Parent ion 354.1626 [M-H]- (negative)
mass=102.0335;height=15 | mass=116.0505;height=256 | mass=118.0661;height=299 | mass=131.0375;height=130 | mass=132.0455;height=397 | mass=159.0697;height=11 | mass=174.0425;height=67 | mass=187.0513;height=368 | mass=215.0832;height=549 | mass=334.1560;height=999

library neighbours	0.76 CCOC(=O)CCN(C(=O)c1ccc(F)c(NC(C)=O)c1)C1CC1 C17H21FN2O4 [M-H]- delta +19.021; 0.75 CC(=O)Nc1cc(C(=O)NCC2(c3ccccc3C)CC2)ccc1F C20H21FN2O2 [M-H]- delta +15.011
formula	C20H22FN3O2
fragments	334.1560 C20H20N3O2-, 215.0832 C12H11N2O2-, 187.0513 C10H7N2O2-, 132.0455 C8H6NO-, 118.0661 C8H8N-
groups	amide; aniline nitrogen; benzene ring; aryl fluoride
smiles	C(NC(=O)c1ccc(F)c(NC(C)=O)c1)C(C)N1CCc2ccccc21
name	N-[2-(2,3-dihydro-1H-indol-1-yl)propyl]-3-acetamido-4-fluorobenzamide
instrument	Bruker timsTOF Pro 2
collision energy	40 eV
ccs	195.8
